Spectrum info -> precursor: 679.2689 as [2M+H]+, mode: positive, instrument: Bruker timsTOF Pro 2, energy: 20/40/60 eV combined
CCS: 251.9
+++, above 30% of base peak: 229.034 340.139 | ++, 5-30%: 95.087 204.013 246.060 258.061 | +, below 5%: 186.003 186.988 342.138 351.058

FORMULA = C17H22FNO3S
PRECURSOR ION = C34H45F2N2O6S2+
SMILES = CC(C)S(=O)(=O)c1ccc(F)c(C(=O)NCC2CC=CCC2)c1
